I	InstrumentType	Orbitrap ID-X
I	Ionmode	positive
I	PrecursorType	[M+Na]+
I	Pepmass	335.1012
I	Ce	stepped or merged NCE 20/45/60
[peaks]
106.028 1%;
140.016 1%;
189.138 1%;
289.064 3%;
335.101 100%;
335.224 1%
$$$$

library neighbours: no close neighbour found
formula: C18H12N6
precursor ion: C18H12N6Na+
groups: pyridine
smiles: c1cccc(-c2nc(-c3ccccn3)nc(-c3ccccn3)n2)n1
